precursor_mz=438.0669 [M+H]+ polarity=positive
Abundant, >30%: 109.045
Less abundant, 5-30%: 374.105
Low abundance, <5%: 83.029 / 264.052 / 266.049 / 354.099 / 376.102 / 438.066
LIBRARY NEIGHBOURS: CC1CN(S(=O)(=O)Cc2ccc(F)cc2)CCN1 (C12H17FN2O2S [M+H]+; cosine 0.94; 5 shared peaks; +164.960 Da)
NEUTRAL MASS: 437.0588
CANDIDATE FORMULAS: C17H16ClF4N3O2S (+1.9 ppm), C13H17Cl2N7O6 (-4.8 ppm), C12H17ClFN9O2S2 (-5.3 ppm), C17H22Cl2NO6P (+7.9 ppm), C11H22Cl2N5O7P (-8.6 ppm); 305 CHNOPSFCl formulas within 10 ppm
FORMULA: C17H16ClF4N3O2S
FRAGMENTS: 109.045 C7H6F+
SMILES: Clc1cc(C(F)(F)F)cnc1N1CCN(S(=O)(=O)Cc2ccc(F)cc2)CC1
INSTRUMENT: Bruker timsTOF Pro 2
COLLISION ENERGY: 20/40/60 eV combined
CCS: 188.4
